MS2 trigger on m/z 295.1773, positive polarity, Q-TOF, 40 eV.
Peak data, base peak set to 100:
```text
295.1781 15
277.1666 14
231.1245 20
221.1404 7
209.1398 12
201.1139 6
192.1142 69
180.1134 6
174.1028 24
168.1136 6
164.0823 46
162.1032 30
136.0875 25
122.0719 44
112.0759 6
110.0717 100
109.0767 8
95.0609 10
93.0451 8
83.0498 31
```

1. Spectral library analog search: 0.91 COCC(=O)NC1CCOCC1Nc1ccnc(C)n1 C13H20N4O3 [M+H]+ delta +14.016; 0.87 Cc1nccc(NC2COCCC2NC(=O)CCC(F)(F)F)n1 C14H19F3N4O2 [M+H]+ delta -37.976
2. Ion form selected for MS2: [M+H]+
3. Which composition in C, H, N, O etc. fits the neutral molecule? C14H22N4O3
4. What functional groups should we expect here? amide, pyrimidine
5. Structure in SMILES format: CCOCC(=O)NC1CCOCC1Nc1ccnc(C)n1
